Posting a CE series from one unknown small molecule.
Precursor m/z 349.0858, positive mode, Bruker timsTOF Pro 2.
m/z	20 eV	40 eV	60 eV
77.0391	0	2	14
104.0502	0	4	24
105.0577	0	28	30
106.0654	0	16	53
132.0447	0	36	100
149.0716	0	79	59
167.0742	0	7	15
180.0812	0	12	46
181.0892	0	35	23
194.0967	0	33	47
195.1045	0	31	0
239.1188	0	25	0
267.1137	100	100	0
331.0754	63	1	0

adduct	[M+H]+
formula	C16H16N2O5S
smiles	Cc1cc(S(=O)(=O)N(C)c2ccc(C(N)=O)cc2)ccc1C(=O)O
